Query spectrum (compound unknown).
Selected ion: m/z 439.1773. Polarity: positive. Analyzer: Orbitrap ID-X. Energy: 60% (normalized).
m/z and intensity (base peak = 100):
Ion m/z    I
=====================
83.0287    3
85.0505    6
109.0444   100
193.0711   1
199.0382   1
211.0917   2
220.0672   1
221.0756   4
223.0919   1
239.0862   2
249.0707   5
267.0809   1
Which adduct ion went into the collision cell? [M+H]+. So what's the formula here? C23H23FN4O4. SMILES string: CCOc1cc(C2C(C(=O)OC)=C(C)Nc3ncnn32)ccc1OCc1ccccc1F.
